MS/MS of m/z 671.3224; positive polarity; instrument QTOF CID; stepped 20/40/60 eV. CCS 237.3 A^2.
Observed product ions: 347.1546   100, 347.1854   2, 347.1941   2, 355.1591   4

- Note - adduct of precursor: [2M+Na]+
- Top-ranked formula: C14H23F3N2O3
